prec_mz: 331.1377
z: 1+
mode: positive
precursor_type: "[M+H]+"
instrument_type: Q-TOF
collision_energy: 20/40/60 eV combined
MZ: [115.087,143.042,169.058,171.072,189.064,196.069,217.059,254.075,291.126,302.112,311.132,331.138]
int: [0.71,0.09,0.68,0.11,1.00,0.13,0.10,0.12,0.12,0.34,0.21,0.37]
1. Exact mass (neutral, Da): 330.1304
2. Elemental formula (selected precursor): C14H18F3N4O2+
3. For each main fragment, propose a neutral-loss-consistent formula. 189.064 C8H8F3N2+, 169.058 C8H7F2N2+, 115.087 C5H11N2O+
4. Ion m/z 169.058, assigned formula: C8H7F2N2+
5. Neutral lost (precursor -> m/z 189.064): C6H10N2O2
6. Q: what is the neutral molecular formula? C14H17F3N4O2
7. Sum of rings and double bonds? 7
8. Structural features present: amide; lactam; pyrazole; trifluoromethyl
9. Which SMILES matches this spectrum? CCN1CN(C(=O)C2CCc3[nH]nc(C(F)(F)F)c3C2)CC1=O
